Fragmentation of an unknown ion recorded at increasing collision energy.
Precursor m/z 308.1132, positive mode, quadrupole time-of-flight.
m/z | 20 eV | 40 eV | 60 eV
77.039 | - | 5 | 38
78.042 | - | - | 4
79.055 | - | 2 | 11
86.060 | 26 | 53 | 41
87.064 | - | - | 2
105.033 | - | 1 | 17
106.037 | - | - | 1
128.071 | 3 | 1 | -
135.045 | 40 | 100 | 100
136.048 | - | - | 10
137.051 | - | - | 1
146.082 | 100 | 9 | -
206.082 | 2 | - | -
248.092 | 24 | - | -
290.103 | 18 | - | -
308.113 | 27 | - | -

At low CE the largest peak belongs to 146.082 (C6H12NO3+); by high CE, 135.045 (C8H7O2+) is largest.
{"adduct": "[M+H]+", "fragments": "290.103 C15H16NO5+, 248.092 C13H14NO4+, 146.082 C6H12NO3+, 135.045 C8H7O2+, 105.033 C7H5O+, 86.060 C4H8NO+, 79.055 C6H7+, 77.039 C6H5+", "formula": "C15H17NO6", "name": "2-{4-[2-(1,3-dioxaindan-5-yl)acetyl]morpholin-3-yl}acetic acid", "smiles": "C1COCC(CC(=O)O)N1C(=O)Cc1ccc2c(c1)OCO2"}
